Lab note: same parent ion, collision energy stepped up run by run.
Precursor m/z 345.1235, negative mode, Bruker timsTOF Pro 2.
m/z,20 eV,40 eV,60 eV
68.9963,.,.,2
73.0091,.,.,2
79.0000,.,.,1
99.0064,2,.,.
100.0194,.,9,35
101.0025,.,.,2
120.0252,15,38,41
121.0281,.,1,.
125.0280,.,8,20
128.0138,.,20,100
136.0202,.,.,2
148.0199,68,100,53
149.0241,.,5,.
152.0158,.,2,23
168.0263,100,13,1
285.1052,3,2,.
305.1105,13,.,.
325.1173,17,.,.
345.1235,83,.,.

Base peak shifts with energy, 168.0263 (C8H4F2NO-) first, then 128.0138 (C8H2NO-) at the top of the ramp.
Question: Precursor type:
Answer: [M-H]-
Question: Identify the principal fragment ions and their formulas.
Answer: 325.1173 C16H16F3N2O2-; 305.1105 C16H15F2N2O2-; 168.0263 C8H4F2NO-; 152.0158 C7H3FNO2-; 148.0199 C8H3FNO-; 128.0138 C8H2NO-; 125.0280 C6H4FNO-; 120.0252 C7H3FN-
Question: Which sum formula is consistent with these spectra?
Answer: C16H18F4N2O2
Question: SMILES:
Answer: O=C(Nc1ccc(F)cc1OCC(F)(F)F)C1CC12CCNCC2
